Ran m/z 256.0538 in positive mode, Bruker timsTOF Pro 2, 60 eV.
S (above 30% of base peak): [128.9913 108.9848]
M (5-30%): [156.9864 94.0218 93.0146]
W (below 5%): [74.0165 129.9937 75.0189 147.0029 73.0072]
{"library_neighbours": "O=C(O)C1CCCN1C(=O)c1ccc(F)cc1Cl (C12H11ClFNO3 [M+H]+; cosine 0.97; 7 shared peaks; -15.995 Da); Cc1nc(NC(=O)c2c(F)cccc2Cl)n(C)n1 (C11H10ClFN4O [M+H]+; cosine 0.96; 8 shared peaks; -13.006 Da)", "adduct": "[M+H-CH3OH]+", "neutral_mass": "287.0724", "formula": "C13H15ClFNO3", "smiles": "COC(=O)C(C)(C)CNC(=O)c1cccc(F)c1Cl"}
